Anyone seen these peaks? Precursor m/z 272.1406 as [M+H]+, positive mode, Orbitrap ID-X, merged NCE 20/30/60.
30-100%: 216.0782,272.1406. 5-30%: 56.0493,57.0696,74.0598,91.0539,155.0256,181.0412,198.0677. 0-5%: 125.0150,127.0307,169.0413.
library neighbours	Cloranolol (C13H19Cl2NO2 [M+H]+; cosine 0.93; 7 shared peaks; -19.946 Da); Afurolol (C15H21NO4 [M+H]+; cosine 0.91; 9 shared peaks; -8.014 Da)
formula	C14H22ClNO2
diagnostic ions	125.0150 = chlorobenzyl; 57.0696 = butyl cation
class	Phenol ethers
smiles	c1c(C)ccc(Cl)c1OCC(O)CNC(C)(C)C
name	Bupranolol
